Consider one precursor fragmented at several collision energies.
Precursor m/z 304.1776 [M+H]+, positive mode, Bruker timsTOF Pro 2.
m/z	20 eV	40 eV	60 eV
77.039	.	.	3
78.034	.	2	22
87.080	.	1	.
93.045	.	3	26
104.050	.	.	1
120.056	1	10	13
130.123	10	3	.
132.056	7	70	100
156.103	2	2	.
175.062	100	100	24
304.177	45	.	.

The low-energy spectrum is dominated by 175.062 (C8H7N4O+), the high-energy spectrum by 132.056 (C7H6N3+).
1. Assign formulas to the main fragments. 175.062 C8H7N4O+; 132.056 C7H6N3+; 120.056 C6H6N3+; 93.045 C5H5N2+; 78.034 C5H4N+
2. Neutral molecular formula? C15H21N5O2
3. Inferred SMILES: C(NC(=O)N1CCOC(C)(CC)C1)c1nnc2ccccn12
